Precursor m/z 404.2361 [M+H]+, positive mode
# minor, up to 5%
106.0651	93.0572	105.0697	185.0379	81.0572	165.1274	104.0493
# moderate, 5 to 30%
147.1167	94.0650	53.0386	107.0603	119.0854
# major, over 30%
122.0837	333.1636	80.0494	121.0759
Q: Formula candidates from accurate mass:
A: C22H33N3O2S (-1.3 ppm), C13H35FN7O2PS (-1.6 ppm), C17H33F4N3OS (+1.9 ppm), C17H36F2NO5P (-2.7 ppm), C11H30FN9O6 (-3.7 ppm); 34 CHNOPSFCl formulas within 5 ppm
Q: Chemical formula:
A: C22H33N3O2S
Q: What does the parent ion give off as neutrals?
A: C4H9N (pyrrolidine) to 333.1636
Q: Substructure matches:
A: tertiary amine, sulfonamide, benzene ring, pyrrolidine
Q: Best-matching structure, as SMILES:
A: Cc1c(C)c(C)c(S(=O)(=O)NCC(c2cccn2C)N2CCCC2)c(C)c1C
Q: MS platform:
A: Orbitrap ID-X, MSn scans merged into one pseudo-MS2
Q: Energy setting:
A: NCE 15/20/40/60 merged
